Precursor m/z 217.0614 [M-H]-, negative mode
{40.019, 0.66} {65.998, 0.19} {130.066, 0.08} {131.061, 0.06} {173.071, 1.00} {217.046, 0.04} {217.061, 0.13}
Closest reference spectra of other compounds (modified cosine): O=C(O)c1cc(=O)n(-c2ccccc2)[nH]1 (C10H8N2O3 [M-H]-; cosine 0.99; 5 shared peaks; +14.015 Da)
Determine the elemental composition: C11H10N2O3
What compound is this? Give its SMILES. Cc1ccc(-n2[nH]c(C(=O)O)cc2=O)cc1
Which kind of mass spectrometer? Orbitrap ID-X
Which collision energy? NCE 15
